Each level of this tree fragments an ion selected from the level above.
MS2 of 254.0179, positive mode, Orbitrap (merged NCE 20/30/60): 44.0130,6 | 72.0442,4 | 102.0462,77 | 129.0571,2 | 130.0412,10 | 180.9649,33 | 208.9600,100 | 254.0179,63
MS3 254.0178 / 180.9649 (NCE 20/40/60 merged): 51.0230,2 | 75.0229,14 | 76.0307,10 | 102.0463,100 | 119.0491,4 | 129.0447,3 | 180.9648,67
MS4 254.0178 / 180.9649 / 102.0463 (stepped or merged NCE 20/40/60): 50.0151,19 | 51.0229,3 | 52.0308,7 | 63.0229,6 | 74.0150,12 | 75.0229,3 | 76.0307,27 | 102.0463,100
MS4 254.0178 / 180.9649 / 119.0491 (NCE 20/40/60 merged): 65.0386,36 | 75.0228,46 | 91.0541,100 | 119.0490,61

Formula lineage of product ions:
C11H13BrNO+, minus C3H7NO gives C8H6Br+, minus Br gives C8H6+
Which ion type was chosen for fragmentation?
[M+H]+
Top-ranked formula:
C11H12BrNO
Elucidated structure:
CCNC(=O)C=Cc1cccc(Br)c1
Compound:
Cinromide
